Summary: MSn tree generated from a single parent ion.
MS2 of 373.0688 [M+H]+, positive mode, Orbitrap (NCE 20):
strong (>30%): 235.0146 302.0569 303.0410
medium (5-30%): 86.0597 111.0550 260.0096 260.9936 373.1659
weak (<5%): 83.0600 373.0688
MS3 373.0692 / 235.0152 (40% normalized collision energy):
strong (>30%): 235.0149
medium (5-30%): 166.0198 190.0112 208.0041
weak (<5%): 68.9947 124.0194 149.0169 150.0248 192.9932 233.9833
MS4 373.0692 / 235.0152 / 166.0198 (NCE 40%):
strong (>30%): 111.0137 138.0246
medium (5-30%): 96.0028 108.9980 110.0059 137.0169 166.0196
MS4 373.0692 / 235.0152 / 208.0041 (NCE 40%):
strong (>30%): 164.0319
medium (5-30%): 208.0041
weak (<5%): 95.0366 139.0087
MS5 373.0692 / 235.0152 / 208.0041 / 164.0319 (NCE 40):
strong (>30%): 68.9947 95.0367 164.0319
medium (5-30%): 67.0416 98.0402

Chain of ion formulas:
C13H12F3N6O2S+, minus C5H6N4O gives C8H6F3N2OS+, minus CF3 gives C7H6N2OS+
C13H12F3N6O2S+, minus C5H6N4O gives C8H6F3N2OS+, minus CHN gives C7H5F3NOS+, minus CS gives C6H5F3NO+
So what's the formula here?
C13H11F3N6O2S
Top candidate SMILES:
O=C(CCCn1cnnn1)Nc1nc2ccc(OC(F)(F)F)cc2s1
